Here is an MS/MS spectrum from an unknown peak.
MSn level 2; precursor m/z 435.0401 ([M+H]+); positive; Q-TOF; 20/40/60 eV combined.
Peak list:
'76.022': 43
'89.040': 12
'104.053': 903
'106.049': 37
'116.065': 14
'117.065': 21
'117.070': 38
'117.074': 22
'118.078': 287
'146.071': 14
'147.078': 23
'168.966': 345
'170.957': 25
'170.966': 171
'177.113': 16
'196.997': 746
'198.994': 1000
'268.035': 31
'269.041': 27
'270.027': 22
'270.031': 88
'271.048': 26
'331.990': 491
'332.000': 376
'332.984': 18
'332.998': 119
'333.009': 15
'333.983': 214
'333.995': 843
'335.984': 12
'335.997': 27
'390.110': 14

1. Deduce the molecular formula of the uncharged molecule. C16H23BrN2O3S2
2. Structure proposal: O=C(NCCS(=O)(=O)N1CCSCC1)C(C)(C)c1cccc(Br)c1
